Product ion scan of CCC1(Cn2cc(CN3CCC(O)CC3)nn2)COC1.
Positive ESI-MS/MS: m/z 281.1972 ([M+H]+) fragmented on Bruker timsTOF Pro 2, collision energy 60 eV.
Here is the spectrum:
{"peak_list": [[137.107, 126], [135.092, 286, "C8H11N2+"], [122.096, 138], [120.082, 227], [114.092, 999, "C6H12NO+"], [109.075, 215], [108.081, 150], [106.065, 411], [98.060, 128, "C5H8NO+"], [95.062, 122], [94.066, 319, "C6H8N+"], [93.058, 234], [84.081, 171, "C5H10N+"], [83.061, 153], [82.065, 273, "C5H8N+"], [81.045, 117, "C4H5N2+"], [80.050, 444, "C5H6N+"], [79.054, 206, "C6H7+"], [77.039, 288, "C6H5+"], [68.050, 135, "C4H6N+"]]}
